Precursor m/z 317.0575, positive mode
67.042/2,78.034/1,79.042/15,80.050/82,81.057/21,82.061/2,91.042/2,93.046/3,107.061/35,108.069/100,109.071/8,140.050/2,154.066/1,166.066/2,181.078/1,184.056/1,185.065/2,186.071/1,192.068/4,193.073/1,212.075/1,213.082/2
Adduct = [M+H]+
Formula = C13H11F3N2O2S
Fragments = 107.061 C6H7N2+; 79.042 C5H5N+
Rdbe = 8
Smiles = Cc1ccncc1NS(=O)(=O)c1ccccc1C(F)(F)F
Name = N-(4-methylpyridin-3-yl)-2-(trifluoromethyl)benzene-1-sulfonamide
Instrument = Bruker timsTOF Pro 2
Collision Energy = 60 eV
Ccs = 162.2
